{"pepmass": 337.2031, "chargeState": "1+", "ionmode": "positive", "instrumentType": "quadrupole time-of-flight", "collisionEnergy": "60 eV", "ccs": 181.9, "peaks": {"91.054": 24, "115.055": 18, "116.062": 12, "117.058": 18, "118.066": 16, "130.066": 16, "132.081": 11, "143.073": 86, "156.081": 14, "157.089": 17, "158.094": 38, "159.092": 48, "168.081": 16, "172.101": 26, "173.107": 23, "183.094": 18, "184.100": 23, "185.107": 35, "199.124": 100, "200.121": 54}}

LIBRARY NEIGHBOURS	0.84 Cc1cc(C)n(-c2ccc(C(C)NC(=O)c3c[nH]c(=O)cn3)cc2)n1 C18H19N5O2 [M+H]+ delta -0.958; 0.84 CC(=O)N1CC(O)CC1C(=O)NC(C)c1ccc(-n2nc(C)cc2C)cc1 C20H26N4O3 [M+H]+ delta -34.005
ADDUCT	[M+H]+
FORMULA	C20H24N4O
PRECURSOR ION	C20H25N4O+
FRAGMENTS	200.121 C12H14N3+, 199.124 C13H15N2+, 159.092 C10H11N2+
DIAGNOSTIC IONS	91.054 = benzyl/tropylium
SMILES	C1CCCC1(C#N)C(=O)NC(C)c1ccc(-n2nc(C)cc2C)cc1
